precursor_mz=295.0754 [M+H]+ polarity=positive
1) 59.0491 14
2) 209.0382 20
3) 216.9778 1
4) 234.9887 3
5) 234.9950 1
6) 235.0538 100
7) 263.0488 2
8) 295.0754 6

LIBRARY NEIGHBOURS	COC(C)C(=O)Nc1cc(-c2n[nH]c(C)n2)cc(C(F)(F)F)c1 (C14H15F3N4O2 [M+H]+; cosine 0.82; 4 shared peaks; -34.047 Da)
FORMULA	C13H14N2O4S
PRECURSOR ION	C13H15N2O4S+
FRAGMENTS	235.0538 C11H11N2O2S+, 209.0382 C9H9N2O2S+, 59.0491 C3H7O+
SMILES	COC(C)C(=O)Nc1nc2cc3c(cc2s1)OCCO3
INSTRUMENT	Orbitrap ID-X
COLLISION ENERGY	30% (normalized)
